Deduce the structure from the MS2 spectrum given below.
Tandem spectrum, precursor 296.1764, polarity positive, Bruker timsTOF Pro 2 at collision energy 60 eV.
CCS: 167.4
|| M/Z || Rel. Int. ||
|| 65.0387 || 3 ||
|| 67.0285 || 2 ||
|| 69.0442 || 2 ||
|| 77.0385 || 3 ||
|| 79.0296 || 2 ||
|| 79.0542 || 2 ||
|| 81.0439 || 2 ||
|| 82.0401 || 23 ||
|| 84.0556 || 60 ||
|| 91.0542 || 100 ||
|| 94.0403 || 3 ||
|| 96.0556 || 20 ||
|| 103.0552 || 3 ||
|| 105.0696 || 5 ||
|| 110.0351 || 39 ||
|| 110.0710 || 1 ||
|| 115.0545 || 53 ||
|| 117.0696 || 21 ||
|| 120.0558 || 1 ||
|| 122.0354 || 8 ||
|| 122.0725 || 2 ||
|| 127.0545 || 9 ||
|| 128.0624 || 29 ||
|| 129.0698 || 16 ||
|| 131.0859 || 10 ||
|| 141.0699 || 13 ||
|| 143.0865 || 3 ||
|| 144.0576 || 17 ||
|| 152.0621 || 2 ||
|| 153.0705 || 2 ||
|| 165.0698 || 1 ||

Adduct [M+H]+ -> M = 296.1764 - 1.0073 = 295.1691 Da
Filtering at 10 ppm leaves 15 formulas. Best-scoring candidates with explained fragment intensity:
C15H22FN3O2 -1.6 ppm, 94%
C18H21N3O +2.2 ppm, 100%
C8H19F2N9O +3.6 ppm, 64%
C11H18FN9 +7.5 ppm, 85%
C15H25N3OS -9.2 ppm, 94%
best_formula=C18H21N3O ppm_error=+2.2 rdbe=10
What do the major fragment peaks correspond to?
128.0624 C10H8+, loss of C8H14N3O
117.0696 C9H9+, loss of C9H13N3O
115.0545 C9H7+, loss of C9H15N3O
110.0351 C4H4N3O+, loss of C14H18
91.0542 C7H7+, loss of C11H15N3O; benzyl/tropylium
84.0556 C3H6N3+, loss of C15H16O
82.0401 C3H4N3+, loss of C15H18O
Matched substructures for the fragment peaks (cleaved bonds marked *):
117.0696 *C1CC1c1ccccc1
115.0545 *C1CC1c1ccccc1
110.0351 *C(=O)Nc1ccnn1*
91.0542 *C(*)c1ccccc1
Candidate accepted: O=C(CC1CC1c1ccccc1)Nc1ccnn1CC1CC1, C18H21N3O.
